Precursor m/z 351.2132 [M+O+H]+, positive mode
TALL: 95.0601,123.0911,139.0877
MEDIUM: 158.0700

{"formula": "C16H26N6O2", "fragments": "123.0911 C7H11N2+, 95.0601 C5H7N2+", "smiles": "CCn1cc(CCN2CC(OC)CC2c2n[nH]c(=O)n2CC)cn1", "instrument": "Bruker timsTOF Pro 2", "collision_energy": "60 eV", "ccs": "183.0"}
